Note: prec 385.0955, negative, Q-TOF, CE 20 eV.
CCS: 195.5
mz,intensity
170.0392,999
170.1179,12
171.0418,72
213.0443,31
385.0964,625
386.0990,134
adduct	[M-H]-
formula	C16H17F3N4O2S
fragments	213.0443 C7H9N4O2S-, 170.0392 C6H8N3OS-
groups	urea, benzene ring, trifluoromethyl
smiles	O=C(NCCc1ccc(C(F)(F)F)cc1)Nc1nnc(C2CCCO2)s1
